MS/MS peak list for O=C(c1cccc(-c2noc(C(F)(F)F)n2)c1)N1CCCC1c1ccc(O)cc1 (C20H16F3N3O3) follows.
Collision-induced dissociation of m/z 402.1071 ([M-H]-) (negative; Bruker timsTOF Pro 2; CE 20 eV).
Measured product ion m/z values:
- High, 30-100%: 332.105 [C19H14N3O3-]; 402.108 [C20H15F3N3O3-]
- Mid, 5-30%: 136.997 [C3F3N2O-]; 145.041 [C8H5N2O-]; 289.100
- Low, 0-5%: 132.058; 290.107
CCS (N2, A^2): 183.0
